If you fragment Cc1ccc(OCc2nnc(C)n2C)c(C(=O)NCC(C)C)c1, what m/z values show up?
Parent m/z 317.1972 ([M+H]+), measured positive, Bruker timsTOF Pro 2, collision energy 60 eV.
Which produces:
mzs <- c(69.045, 80.049, 91.055, 98.071, 107.049, 108.045, 110.072, 119.049, 119.061, 121.065, 123.092, 135.045, 136.040, 136.088, 150.104, 152.118)
intensities <- c(9, 4, 4, 4, 3, 2, 100, 6, 3, 2, 6, 8, 8, 2, 4, 2)
Ion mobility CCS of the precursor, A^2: 182.9
